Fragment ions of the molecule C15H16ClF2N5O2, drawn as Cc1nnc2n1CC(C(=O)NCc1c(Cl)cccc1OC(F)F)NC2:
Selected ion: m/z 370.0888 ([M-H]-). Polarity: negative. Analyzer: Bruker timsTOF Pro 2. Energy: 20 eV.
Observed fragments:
Product m/z;Abundance %;annotation
349.072;15;
338.083;6;C14H14ClFN5O2-
335.089;100;
320.092;67;C14H15ClN5O2-
233.066;14;C10H12ClF2N2-
